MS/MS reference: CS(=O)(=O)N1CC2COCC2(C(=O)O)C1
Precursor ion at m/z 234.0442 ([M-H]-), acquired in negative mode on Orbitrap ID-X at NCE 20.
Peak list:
78.9854(70) = CH3O2S-; 93.9963(51) = CH4NO2S-; 156.0659(310) = C7H10NO3-; 160.0432(47) = C6H10NO2S-;
190.0536(674) = C7H12NO3S-; 234.0433(999) = C8H12NO5S-
